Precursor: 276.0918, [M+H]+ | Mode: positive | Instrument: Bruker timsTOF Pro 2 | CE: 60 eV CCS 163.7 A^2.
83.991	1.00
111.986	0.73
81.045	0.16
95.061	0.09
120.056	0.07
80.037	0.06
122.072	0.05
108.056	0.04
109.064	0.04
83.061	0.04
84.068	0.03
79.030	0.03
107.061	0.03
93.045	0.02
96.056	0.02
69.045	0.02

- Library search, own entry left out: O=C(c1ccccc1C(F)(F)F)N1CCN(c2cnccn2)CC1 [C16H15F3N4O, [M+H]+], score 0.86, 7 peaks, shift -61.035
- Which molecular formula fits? C12H13N5OS
- Assign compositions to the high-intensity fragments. 111.986 C4H2NOS+, 83.991 C3H2NS+, 81.045 C4H5N2+
- Present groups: amide; piperazine; thiazole
- SMILES: O=C(c1cncs1)N1CCN(c2cnccn2)CC1
